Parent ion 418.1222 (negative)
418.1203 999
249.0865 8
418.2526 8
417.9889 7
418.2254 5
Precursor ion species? [M-H]-
Which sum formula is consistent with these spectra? C20H19F2N3O5
Which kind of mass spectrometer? Orbitrap ID-X
Energy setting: NCE 20%
